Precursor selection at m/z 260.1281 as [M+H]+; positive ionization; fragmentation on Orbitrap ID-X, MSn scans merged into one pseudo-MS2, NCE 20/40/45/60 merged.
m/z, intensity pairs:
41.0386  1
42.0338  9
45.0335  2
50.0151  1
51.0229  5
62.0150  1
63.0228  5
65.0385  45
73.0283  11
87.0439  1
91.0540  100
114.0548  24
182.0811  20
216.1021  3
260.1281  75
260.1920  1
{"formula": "C15H17NO3", "smiles": "O=C1N(Cc2ccccc2)CC2(OCCO2)C12CC2"}
